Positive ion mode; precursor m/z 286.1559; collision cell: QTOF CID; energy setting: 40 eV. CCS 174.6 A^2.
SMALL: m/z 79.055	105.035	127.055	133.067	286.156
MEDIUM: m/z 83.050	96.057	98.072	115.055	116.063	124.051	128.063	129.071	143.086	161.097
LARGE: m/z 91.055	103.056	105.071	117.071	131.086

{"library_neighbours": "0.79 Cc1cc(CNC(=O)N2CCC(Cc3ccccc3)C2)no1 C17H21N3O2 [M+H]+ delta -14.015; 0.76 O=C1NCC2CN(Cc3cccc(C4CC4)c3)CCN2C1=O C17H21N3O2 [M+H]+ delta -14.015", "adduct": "[M+H]+", "formula": "C16H19N3O2", "fragments": "131.086 C10H11+; 103.056 C8H7+; 91.055 C7H7+", "smiles": "Cn1cc(NC(=O)C2(c3ccccc3)CCOCC2)cn1"}
